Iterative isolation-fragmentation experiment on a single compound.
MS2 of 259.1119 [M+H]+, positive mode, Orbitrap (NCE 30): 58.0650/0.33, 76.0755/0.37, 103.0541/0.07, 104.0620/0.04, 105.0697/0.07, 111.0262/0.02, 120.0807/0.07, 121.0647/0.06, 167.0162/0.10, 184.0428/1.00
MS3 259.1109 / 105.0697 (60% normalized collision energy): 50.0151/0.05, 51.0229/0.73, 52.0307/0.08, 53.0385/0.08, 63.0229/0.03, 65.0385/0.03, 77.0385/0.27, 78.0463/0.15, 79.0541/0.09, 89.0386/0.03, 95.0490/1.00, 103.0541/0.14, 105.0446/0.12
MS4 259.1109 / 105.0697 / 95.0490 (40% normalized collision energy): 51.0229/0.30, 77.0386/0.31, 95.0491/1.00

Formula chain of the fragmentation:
C11H19N2O3S+, minus C3H10N2O3S gives C8H9+
Q: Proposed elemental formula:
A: C11H18N2O3S
Q: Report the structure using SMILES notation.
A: CC(O)CNC(C)c1cccc(S(N)(=O)=O)c1
Q: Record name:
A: 3-[1-(2-hydroxypropylamino)ethyl]benzenesulfonamide
